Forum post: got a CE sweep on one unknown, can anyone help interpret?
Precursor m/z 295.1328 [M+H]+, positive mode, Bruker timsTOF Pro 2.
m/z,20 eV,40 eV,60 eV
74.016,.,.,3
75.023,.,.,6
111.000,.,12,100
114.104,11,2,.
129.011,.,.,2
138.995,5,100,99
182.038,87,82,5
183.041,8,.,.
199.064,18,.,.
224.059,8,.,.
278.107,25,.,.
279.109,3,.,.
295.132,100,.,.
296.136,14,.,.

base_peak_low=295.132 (C14H20ClN4O+); base_peak_high=111.000 (C6H4Cl+)
Fragmentation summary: 278.107 C14H17ClN3O+; 182.038 C9H9ClNO+; 138.995 C7H4ClO+; 114.104 C5H12N3+; 111.000 C6H4Cl+
Formula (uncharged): C14H19ClN4O
Translate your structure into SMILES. C(CN=C(N)NCC(=C)C)NC(=O)c1ccc(Cl)cc1
